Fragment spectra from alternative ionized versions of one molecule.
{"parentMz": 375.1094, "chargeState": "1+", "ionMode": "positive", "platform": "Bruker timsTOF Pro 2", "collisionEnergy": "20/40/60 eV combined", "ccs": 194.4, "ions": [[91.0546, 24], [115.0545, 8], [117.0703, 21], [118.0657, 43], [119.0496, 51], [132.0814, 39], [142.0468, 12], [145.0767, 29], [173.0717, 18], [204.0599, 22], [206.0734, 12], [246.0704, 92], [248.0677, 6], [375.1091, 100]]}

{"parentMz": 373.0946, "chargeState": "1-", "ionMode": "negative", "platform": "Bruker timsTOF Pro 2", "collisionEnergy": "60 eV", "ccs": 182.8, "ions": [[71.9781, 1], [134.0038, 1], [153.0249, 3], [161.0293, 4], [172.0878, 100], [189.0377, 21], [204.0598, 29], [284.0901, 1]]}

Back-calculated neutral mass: 374.1021 from 375.1094 as [M+H]+, 374.1019 from 373.0946 as [M-H]-.
Formula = C18H16F2N4OS
Fragments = from the [M-H]- precursor, 204.0598 C10H10N3S-, 172.0878 C10H10N3-
Smiles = Cc1cccc(-c2nnc(SCC(=O)Nc3ccc(F)c(F)c3)n2C)c1
